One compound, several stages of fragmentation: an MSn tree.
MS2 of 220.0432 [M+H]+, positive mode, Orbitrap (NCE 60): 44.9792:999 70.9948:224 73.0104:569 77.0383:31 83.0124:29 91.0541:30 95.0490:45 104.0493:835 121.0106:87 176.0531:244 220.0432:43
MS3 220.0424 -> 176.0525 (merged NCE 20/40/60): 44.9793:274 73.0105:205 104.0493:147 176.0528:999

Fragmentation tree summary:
C11H10NO2S+ -(CO2)-> C10H10NS+
Formula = C11H9NO2S
Smiles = Cc1nc(-c2ccccc2)sc1C(=O)O
